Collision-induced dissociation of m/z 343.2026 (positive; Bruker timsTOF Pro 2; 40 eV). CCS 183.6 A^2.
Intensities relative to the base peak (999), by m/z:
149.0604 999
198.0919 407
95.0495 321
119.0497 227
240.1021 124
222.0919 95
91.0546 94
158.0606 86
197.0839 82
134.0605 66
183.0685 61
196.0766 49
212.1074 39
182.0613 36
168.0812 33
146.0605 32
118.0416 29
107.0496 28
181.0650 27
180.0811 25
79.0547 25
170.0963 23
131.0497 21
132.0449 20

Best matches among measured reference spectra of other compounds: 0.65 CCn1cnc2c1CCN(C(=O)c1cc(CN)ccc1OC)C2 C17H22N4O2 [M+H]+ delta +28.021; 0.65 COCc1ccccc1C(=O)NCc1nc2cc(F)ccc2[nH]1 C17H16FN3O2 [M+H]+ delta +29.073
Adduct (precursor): [M+H]+
Neutral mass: 342.1943
Possible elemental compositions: C20H26N2O3 (+2.9 ppm), C12H30N4O5S (+4.8 ppm), C15H32F2N2S2 (-6.4 ppm); 39 CHNOPSFCl formulas within 10 ppm
Anyone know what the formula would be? C20H26N2O3
Annotated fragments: 198.0919 C13H12NO+; 149.0604 C9H9O2+; 95.0495 C6H7O+
Substructure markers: 91.0546 = benzyl/tropylium
Sum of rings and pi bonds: 9
Key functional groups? amide; methoxy; tertiary amine; benzene ring; pyrrolidine; furan
Which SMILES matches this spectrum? COCc1ccccc1C(=O)NCC(c1ccc(C)o1)N1CCCC1
Best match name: 2-(methoxymethyl)-N-[2-(5-methylfuran-2-yl)-2-(pyrrolidin-1-yl)ethyl]benzamide
